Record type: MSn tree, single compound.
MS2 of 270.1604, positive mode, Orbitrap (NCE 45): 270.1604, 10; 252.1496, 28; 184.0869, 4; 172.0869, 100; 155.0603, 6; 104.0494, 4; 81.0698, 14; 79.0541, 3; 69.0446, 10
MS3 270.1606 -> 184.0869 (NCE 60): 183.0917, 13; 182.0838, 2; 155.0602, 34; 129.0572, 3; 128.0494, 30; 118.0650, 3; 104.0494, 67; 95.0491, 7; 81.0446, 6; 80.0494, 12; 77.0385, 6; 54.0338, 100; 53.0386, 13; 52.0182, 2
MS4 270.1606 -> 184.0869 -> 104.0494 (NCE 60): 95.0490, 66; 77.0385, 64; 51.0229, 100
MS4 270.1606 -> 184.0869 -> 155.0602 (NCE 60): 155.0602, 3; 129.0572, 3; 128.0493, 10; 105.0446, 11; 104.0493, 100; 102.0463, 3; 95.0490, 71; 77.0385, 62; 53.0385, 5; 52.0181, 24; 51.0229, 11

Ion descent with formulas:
C16H20N3O+ -(C5H10O)-> C11H10N3+ -(CH3N)-> C10H7N2+
What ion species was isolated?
[M+H]+
Molecular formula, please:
C16H19N3O
Name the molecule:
(1S,2S)-2-[(2-phenylpyrimidin-4-yl)amino]cyclohexan-1-ol
Structure, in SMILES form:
OC1CCCCC1Nc1ccnc(-c2ccccc2)n1
